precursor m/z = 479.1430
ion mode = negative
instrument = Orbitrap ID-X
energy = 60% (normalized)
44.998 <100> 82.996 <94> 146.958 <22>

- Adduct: [M+HCOO]-
- Monoisotopic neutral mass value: 434.1446
- Formula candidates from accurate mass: C11H28FN8O3PS2 (+0.1 ppm), C20H26N4O3S2 (+0.4 ppm), C22H27ClF4S (-2.3 ppm), C21H29Cl2FO4 (+4.8 ppm); 117 CHNOPSFCl formulas within 5 ppm
- Best-fit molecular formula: C20H26N4O3S2
- Anyone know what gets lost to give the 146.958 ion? C17H24N4O3
- Structure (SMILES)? O=C(NC1CCN(c2ccccn2)CC1)C1CCCCN1S(=O)(=O)c1cccs1
